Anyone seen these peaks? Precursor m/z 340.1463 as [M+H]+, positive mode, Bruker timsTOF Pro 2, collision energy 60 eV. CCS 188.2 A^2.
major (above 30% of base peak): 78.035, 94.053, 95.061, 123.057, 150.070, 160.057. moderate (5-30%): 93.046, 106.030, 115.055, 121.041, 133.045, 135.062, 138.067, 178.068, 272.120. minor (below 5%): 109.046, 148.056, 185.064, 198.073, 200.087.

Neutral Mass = 339.1383
Formula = C19H18FN3O2
Fragments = 178.068 C10H9FNO+; 160.057 C10H7FN+; 135.062 C9H8F+
Diagnostic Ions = 109.046 = fluorobenzyl
Smiles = O=C(Nc1cc(C(=O)N2CCc3cc(F)ccc3C2)ccn1)C1CC1
